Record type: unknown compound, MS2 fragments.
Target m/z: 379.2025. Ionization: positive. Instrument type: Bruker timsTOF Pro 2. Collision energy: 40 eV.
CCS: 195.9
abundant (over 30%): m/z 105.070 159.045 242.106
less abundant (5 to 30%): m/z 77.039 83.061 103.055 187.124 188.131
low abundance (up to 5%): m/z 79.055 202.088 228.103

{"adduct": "[M+H]+", "formula": "C23H26N2O3", "smiles": "COCc1c(C(=O)N2CCN(Cc3cccc(C)c3)CC2)oc2ccccc12"}
